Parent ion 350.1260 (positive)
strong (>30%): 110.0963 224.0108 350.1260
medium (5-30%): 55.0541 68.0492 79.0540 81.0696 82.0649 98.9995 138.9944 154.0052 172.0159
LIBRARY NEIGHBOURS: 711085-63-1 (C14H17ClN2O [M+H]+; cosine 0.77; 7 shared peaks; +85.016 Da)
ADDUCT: [M+H]+
FORMULA: C17H20ClN3O3
PRECURSOR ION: C17H21ClN3O3+
CLASS: Benzoxazines / Benzoxazinones
SMILES: CN1C(=O)COc2c(C(=O)NC3CN4CCC3CC4)cc(Cl)cc21
NAME: Azasetron
INSTRUMENT: Orbitrap ID-X, MSn scans merged into one pseudo-MS2
COLLISION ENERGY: NCE 20/40/45/60 merged
